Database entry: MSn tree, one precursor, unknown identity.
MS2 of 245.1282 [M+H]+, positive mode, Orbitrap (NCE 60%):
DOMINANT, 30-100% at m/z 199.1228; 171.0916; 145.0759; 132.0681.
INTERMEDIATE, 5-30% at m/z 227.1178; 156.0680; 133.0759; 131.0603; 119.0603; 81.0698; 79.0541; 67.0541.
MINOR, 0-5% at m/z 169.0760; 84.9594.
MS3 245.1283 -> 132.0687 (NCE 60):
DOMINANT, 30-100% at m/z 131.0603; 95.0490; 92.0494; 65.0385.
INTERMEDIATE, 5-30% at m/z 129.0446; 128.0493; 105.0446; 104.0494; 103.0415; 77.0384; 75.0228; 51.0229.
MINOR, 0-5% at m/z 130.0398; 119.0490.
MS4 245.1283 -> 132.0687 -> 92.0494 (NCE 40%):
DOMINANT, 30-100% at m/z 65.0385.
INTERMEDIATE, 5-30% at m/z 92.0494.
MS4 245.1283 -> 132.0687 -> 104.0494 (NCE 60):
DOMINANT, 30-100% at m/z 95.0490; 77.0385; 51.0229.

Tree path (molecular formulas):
C14H17N2O2+ -(C6H9O2)-> C8H8N2+ -(C2H2N)-> C6H6N+
C14H17N2O2+ -(C6H9O2)-> C8H8N2+ -(CH2N)-> C7H6N+
Formula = C14H16N2O2
Name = 2-(1H-1,3-benzodiazol-2-yl)cyclohexane-1-carboxylic acid
Smiles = O=C(O)C1CCCCC1c1nc2ccccc2[nH]1
